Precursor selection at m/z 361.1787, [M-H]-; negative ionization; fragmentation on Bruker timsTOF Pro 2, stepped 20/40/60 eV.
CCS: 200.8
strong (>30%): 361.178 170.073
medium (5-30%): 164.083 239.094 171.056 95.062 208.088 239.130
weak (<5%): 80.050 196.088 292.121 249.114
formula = C20H22N6O
smiles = Cc1[nH]nc(C(=O)N2CCN(c3ccnc(-c4ccccc4)n3)CC2)c1C
name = 4-[4-(4,5-dimethyl-1H-pyrazole-3-carbonyl)piperazin-1-yl]-2-phenylpyrimidine
